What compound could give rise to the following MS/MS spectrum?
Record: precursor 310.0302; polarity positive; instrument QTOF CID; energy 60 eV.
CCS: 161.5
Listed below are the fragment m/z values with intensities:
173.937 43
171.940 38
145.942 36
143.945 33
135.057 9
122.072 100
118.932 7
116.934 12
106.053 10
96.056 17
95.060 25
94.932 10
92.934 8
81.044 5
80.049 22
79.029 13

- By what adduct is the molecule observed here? [M+H]+
- Suggest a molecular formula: C11H12BrN5O
- Structural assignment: O=C(NCCNc1ncccn1)c1cc(Br)c[nH]1
